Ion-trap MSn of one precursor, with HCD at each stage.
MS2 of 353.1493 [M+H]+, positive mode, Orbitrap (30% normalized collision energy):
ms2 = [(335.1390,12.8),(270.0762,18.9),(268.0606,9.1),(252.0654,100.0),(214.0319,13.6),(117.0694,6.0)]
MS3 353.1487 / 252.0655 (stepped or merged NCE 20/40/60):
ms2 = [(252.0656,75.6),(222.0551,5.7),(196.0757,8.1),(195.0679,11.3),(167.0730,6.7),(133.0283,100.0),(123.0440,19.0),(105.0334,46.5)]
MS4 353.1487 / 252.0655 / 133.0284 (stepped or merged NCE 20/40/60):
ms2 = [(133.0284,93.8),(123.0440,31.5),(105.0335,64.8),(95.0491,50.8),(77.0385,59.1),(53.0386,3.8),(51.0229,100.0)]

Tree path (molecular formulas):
C20H21N2O4+, minus C5H11NO gives C15H10NO3+, minus C7H5NO gives C8H5O2+
What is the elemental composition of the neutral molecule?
C20H20N2O4
Best-matching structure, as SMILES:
O=C(O)c1cccc(C(=O)Nc2cccc(C(=O)N3CCCCC3)c2)c1
